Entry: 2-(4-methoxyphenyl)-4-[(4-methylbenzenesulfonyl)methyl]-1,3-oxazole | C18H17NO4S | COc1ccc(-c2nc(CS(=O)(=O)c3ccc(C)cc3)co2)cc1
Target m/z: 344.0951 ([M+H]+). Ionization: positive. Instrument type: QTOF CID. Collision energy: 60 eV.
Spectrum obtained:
133.0654 = 100.0
118.0417 = 83.9
90.0468 = 31.4
134.0626 = 30.9
103.0546 = 20.2
117.0579 = 12.7
105.0706 = 10.3
77.0391 = 10.2
145.0531 = 9.4
89.0392 = 9.3
160.0762 = 8.3
79.0548 = 8.3
Ion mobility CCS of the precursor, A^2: 179.6
